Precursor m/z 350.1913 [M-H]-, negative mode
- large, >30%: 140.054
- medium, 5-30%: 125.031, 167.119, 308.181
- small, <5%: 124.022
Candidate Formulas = C11H29N9S2 (-0.4 ppm), C18H29N3O2S (+1.5 ppm), C10H25N9O5 (+2.0 ppm); 31 CHNOPSFCl formulas within 10 ppm
Formula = C18H29N3O2S
Smiles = C1CC(CC(NC(C)=O)C(=O)NC(C)c2nc(C(C)(C)C)cs2)C1
Name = (2R)-N-[1-(4-tert-butyl-1,3-thiazol-2-yl)ethyl]-3-cyclobutyl-2-acetamidopropanamide
Instrument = Bruker timsTOF Pro 2
Collision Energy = 40 eV
Ccs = 196.1
